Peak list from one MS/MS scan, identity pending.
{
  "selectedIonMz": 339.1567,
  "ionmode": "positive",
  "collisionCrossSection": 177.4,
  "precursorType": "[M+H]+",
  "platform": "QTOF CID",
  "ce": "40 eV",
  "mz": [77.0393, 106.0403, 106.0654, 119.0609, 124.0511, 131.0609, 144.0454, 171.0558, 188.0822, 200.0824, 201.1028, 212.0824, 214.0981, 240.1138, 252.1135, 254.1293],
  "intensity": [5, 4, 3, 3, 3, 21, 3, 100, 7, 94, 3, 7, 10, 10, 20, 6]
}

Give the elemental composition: C17H18N6O2. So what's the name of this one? 1-(4-phenoxypyrimidin-2-yl)-3-[(1H-1,2,3-triazol-1-yl)methyl]pyrrolidin-3-ol. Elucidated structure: OC1(Cn2ccnn2)CCN(c2nccc(Oc3ccccc3)n2)C1.
